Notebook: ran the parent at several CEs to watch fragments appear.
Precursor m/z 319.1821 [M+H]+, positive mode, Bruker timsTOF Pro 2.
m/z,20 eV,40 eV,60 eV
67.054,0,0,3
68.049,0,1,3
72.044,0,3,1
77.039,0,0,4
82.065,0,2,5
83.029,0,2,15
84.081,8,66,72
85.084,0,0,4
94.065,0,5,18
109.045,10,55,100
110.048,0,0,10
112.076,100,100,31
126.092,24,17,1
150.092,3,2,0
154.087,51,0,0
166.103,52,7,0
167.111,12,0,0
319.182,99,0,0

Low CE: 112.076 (C6H10NO+) most intense. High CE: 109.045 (C7H6F+) most intense.
formula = C18H23FN2O2
smiles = CC(=O)N1CCC(C(=O)N(Cc2cccc(F)c2)C2CC2)CC1
name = 1-acetyl-N-cyclopropyl-N-[(3-fluorophenyl)methyl]piperidine-4-carboxamide
